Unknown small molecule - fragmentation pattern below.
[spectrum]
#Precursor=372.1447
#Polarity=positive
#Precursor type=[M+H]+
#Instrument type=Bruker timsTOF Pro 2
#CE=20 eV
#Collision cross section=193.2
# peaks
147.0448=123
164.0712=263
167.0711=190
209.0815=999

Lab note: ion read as [M+H]+, so M = 372.1447 - 1.0073 = 371.1374 Da.
Elemental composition C20H21NO6 (+1.4 ppm, RDBE 11), picked from 82 formulas within 10 ppm.
Which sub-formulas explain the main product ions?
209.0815 C11H13O4+, loss of C9H9NO2
167.0711 C9H11O3+, loss of C11H11NO3
164.0712 C9H10NO2+, loss of C11H12O4
147.0448 C9H7O2+, loss of C11H15NO4
Annotated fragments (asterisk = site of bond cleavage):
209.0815 *C(CC(=O)O)c1ccc(OC)c(OC)c1
164.0712 *NC(=O)c1ccc2c(c1)CCO2
147.0448 *C(=O)c1ccc2c(c1)CCO2
So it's COc1ccc(C(CC(=O)O)NC(=O)c2ccc3c(c2)CCO3)cc1OC, which fits C20H21NO6.
